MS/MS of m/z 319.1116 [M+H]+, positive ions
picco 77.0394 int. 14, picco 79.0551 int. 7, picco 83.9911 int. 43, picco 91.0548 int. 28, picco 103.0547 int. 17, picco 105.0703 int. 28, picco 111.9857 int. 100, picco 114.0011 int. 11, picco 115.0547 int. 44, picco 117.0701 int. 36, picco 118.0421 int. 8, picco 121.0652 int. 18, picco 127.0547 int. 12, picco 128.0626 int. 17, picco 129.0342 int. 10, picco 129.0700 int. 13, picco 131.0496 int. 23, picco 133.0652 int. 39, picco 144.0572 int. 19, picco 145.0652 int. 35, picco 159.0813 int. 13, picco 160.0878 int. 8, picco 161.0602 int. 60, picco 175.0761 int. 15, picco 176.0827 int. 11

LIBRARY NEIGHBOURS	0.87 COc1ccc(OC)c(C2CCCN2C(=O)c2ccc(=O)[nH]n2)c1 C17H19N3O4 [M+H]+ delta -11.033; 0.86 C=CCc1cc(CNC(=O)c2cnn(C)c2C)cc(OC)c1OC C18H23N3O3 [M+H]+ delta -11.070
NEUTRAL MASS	318.1038
FORMULA	C16H18N2O3S
SMILES	COc1cc(CC2CN(C(=O)c3cscn3)C2)cc(OC)c1
NAME	4-{3-[(3,5-dimethoxyphenyl)methyl]azetidine-1-carbonyl}-1,3-thiazole
INSTRUMENT	Bruker timsTOF Pro 2
COLLISION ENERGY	60 eV
CCS	168.0
